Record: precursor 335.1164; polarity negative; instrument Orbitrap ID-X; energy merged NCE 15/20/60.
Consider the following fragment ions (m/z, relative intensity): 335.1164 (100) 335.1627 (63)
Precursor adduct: [M+Cl]-
Candidate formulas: C9H24N4O5S (+0.9 ppm), C17H20N2O3 (-1.3 ppm), C17H23ClF2 (+4.5 ppm), C11H26Cl2N4O (-4.6 ppm); 16 CHNOPSFCl formulas within 5 ppm
Formula: C17H20N2O3
